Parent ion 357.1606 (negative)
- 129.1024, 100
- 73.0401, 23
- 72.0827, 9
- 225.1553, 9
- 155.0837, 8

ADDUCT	[M+HCOO]-
FORMULA	C14H24N4O2S
FRAGMENTS	155.0837 C7H11N2O2-; 129.1024 C6H13N2O-; 73.0401 C2H5N2O-; 72.0827 C4H10N-
SMILES	N(CC(C)C)C(=O)CNC(=O)NC(CC)c1nc(C)cs1
INSTRUMENT	Bruker timsTOF Pro 2
COLLISION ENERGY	60 eV
CCS	189.3
